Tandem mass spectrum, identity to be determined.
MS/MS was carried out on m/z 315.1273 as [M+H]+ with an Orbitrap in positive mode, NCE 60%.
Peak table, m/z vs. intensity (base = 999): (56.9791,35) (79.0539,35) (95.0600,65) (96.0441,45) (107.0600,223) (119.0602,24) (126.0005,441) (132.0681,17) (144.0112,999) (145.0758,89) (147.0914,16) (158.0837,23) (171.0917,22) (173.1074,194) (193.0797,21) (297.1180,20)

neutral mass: 314.1201
fragments: 173.1074 C11H13N2+; 126.0005 C5H4NOS+; 107.0600 C6H7N2+
formula: C16H18N4OS
rdbe: 10
groups: amide; pyridine; pyrrolidine; thiazole
smiles: Cc1nc(C(=O)N2CCC3CN(c4ccccn4)CC32)cs1
name: 2-[1-(2-methyl-1,3-thiazole-4-carbonyl)-octahydropyrrolo[2,3-c]pyrrol-5-yl]pyridine
